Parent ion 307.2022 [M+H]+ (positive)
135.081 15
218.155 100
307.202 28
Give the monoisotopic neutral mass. 306.1943
Which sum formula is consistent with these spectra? C17H26N2O3
Which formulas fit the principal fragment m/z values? 218.155 C14H20NO+; 135.081 C9H11O+
Which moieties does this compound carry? carboxylic acid; methoxy; tertiary amine; benzene ring; piperidine
Please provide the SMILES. COc1ccc(CCN2CCC(N(C)CC(=O)O)CC2)cc1
Proper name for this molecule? 2-({1-[2-(4-methoxyphenyl)ethyl]piperidin-4-yl}(methyl)amino)acetic acid
Which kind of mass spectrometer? Bruker timsTOF Pro 2
Energy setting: 20 eV
Collision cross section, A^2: 167.1
